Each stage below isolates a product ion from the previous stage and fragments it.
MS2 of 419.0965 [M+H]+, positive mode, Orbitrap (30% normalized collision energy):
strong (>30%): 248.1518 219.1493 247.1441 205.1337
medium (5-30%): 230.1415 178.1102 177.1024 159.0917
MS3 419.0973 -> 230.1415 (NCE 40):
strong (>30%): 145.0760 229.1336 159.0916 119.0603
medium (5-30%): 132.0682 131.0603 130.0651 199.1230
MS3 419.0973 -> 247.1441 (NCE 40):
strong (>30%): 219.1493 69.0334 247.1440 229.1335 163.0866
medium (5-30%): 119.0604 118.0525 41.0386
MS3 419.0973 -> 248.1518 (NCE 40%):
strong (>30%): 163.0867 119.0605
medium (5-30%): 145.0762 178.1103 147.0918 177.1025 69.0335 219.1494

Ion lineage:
C20H24BrN2O3+ -(C6H6BrO2)-> C14H18N2O+
C20H24BrN2O3+ -(C6H5BrO)-> C14H19N2O2+
C20H24BrN2O3+ -(C6H4BrO)-> C14H20N2O2+
formula: C20H23BrN2O3
smiles: CC(C)(Oc1ccc(Br)cc1)C(=O)Nc1ccccc1N1CCOCC1
name: 2-(4-bromophenoxy)-2-methyl-N-(2-morpholin-4-ylphenyl)propanamide
